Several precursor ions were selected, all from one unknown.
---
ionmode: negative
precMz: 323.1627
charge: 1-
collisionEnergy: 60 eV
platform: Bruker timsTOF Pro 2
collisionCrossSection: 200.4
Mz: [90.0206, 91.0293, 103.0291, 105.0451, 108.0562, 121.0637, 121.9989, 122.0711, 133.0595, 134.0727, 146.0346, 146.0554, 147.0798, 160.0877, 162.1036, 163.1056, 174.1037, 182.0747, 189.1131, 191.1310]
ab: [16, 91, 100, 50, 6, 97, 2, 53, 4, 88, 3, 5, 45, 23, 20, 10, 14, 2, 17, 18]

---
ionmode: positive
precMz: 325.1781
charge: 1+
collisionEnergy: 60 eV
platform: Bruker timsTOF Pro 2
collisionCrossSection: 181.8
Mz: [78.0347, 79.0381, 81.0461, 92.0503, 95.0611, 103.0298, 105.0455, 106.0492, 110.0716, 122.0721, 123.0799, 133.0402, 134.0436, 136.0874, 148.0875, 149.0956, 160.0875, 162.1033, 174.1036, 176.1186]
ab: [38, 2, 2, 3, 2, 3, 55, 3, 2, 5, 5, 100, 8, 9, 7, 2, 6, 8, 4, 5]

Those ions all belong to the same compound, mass 324.1700 from 323.1627 as [M-H]-; 324.1708 from 325.1781 as [M+H]+.
formula	C17H20N6O
fragments	from the [M+H]+ precursor, 162.1033 C9H12N3+, 136.0874 C7H10N3+, 133.0402 C7H5N2O+, 105.0455 C6H5N2+, 78.0347 C5H4N+
smiles	Cn1cc(C#N)cc1C(=O)N1CCCC(c2n[nH]c(C3CC3)n2)C1
